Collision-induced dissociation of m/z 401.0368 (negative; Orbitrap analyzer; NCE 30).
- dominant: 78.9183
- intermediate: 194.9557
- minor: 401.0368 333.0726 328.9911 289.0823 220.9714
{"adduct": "[M-H]-", "formula": "C16H15BrN6O2", "diagnostic_ions": "78.9183 = bromide", "rdbe": "12", "groups": "amide, benzene ring, pyrazole, pyrimidine, aryl bromide", "smiles": "CNC(=O)Cn1cc(Nc2cc(Oc3ccccc3Br)ncn2)cn1", "name": "2-(4-{[6-(2-bromophenoxy)pyrimidin-4-yl]amino}-1H-pyrazol-1-yl)-N-methylacetamide"}
